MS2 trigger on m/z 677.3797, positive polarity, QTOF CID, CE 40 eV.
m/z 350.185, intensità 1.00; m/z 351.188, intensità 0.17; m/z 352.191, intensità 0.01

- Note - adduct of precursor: [2M+Na]+
- Anyone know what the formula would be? C19H25N3O2
- Identify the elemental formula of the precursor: C38H50N6NaO4+
